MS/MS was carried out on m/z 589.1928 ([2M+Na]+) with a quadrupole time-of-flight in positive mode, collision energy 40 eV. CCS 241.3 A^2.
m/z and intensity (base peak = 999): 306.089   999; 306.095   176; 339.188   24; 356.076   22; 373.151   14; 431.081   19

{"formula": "C17H14FNO2", "rdbe": "11"}
